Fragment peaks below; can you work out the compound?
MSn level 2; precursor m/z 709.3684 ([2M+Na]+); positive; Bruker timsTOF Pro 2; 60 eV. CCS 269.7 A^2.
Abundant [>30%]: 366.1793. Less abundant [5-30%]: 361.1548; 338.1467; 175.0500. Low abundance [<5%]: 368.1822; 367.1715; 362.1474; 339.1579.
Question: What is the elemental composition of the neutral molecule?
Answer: C19H25N3O3
Question: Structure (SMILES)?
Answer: COc1cc(C2(C(=O)NCc3cn(C)nc3OC)CCC2)ccc1C
Question: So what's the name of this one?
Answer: N-[(3-methoxy-1-methyl-1H-pyrazol-4-yl)methyl]-1-(3-methoxy-4-methylphenyl)cyclobutane-1-carboxamide
